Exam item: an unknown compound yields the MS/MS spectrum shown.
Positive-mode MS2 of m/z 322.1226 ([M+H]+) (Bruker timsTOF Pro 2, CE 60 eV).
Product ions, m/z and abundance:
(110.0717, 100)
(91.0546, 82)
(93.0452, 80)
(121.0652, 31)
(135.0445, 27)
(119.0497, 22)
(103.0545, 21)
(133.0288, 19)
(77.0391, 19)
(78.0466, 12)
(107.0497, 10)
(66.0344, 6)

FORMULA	C15H19N3O3S
SMILES	COc1cc(C(C)Nc2nccc(C)n2)ccc1S(C)(=O)=O
